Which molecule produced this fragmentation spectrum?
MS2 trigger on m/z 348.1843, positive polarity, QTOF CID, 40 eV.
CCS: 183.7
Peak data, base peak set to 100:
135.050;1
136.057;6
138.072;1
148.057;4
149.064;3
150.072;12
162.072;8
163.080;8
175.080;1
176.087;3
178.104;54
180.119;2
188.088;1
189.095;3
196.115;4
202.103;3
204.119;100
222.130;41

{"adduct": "[M+H]+", "formula": "C17H22FN5O2", "smiles": "CC(NC(=O)Nc1cn[nH]c1)c1cc(F)ccc1N1CCC(O)CC1"}
